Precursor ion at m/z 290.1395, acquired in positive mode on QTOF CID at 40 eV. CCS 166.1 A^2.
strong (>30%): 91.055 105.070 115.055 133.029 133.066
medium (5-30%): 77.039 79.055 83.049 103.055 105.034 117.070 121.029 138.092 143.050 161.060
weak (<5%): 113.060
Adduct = [M+H]+
Neutral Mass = 289.1314
Fragments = 133.066 C9H9O+; 133.029 C8H5O2+; 115.055 C9H7+; 105.070 C8H9+; 91.055 C7H7+
Diagnostic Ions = 105.034 = benzoyl, 77.039 = phenyl
Formula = C16H19NO4
Rdbe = 8
Groups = ester, amide, methoxy, benzene ring
Smiles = COC(=O)C1(CNC(=O)c2ccccc2OC2CC2)CC1
